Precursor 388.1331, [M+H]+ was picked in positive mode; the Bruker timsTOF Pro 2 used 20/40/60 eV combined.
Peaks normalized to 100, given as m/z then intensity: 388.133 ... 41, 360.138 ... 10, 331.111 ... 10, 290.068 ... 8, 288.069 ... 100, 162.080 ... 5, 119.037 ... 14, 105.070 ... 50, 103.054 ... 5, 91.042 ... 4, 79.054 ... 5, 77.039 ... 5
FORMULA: C19H21N3O4S
SMILES: Cc1ccc(C)c(S(=O)(=O)Nc2ccc(C(=O)N3CCNC(=O)C3)cc2)c1
